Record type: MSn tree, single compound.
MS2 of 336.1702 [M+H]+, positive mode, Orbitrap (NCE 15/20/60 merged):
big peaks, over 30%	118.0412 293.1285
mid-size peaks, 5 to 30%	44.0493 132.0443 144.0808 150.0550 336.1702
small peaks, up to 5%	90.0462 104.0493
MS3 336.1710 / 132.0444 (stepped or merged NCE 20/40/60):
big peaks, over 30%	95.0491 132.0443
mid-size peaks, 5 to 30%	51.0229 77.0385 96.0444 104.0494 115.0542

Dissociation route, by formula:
C20H22N3O2+, minus C12H16N2O gives C8H6NO+
- Neutral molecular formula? C20H21N3O2
- Chemical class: N-alkylindoles
- Which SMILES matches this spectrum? CN1CCc2c(c3ccccc3n2Cc2ccc(C(=O)NO)cc2)C1
- Name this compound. Tubastatin A
